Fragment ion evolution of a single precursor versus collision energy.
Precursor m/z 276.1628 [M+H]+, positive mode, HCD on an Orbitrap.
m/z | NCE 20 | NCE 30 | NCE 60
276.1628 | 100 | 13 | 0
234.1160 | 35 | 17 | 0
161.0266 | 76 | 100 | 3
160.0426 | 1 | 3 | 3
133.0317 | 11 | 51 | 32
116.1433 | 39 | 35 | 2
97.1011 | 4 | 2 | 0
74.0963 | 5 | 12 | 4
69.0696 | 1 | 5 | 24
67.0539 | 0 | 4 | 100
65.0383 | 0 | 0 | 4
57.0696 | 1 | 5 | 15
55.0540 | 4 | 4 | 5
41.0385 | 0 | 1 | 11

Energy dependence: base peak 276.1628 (C13H26NO3S+) at low CE -> 67.0539 (C5H7+) at high CE.
Fragments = 234.1160 C10H20NO3S+, 161.0266 C6H9O3S+, 133.0317 C5H9O2S+, 116.1433 C7H18N+, 74.0963 C4H12N+, 69.0696 C5H9+, 67.0539 C5H7+, 57.0696 C4H9+
Formula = C13H25NO3S
Smiles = CC(C)CN(C(=O)C1CCS(=O)(=O)CC1)C(C)C
